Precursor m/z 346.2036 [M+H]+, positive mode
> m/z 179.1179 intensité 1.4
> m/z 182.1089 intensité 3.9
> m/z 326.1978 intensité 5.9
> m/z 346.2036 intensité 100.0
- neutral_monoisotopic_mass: 345.1965
- Which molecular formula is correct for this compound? C18H24FN5O
- Parent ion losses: FH (hydrogen fluoride) to 326.1978
- Key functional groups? tertiary amine; pyridine; pyrimidine; aryl fluoride
- 2D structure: CCc1ncnc(N2CCCN(Cc3ccn(C)c(=O)c3)CC2)c1F
- Which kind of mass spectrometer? Orbitrap ID-X
- Which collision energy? NCE 20%
